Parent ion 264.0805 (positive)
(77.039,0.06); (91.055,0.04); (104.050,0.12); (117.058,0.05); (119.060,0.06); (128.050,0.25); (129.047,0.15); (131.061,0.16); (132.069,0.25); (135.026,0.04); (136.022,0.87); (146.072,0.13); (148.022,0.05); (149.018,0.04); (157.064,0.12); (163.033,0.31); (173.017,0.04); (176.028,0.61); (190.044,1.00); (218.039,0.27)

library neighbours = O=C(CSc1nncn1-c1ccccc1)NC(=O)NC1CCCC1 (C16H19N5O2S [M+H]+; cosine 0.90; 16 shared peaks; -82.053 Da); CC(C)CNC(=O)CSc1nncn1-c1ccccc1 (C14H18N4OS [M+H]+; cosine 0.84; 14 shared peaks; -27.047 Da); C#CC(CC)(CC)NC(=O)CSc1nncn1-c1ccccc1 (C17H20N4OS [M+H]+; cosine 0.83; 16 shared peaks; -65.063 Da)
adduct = [M+H]+
formula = C12H13N3O2S
fragments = 218.039 C10H8N3OS+; 190.044 C9H8N3S+; 176.028 C8H6N3S+; 146.072 C8H8N3+; 77.039 C6H5+
groups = ester; thioether; benzene ring
smiles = CCOC(=O)CSc1ncn(-c2ccccc2)n1
instrument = Bruker timsTOF Pro 2
collision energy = 40 eV
ccs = 157.0
